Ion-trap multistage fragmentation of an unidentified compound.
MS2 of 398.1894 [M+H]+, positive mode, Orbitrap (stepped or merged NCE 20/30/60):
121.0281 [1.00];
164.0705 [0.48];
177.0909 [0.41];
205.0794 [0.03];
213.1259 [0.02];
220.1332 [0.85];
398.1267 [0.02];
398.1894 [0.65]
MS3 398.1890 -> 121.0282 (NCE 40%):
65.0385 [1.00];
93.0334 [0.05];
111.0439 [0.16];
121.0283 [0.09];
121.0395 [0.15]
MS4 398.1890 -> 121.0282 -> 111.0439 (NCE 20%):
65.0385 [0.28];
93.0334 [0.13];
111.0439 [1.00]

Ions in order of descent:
C22H28N3O2S+ -(C15H23N3S)-> C7H5O2+
Q: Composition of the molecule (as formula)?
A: C22H27N3O2S
Q: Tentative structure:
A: CCCCOc1ccc(C(=O)NCCn2nc(C)c(-c3ccsc3)c2C)cc1
